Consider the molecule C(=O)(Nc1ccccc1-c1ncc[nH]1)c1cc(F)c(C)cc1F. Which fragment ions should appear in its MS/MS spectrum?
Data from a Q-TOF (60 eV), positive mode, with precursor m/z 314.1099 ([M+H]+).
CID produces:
Large (>30%): [127.037 [C7H5F2+]; 155.032 [C8H5F2O+]]
Medium (5-30%): [101.020; 107.030; 116.050]
Small (<5%): [77.039 [C6H5+]; 89.039 [C7H5+]; 102.034; 142.053; 143.060 [C9H7N2+]]
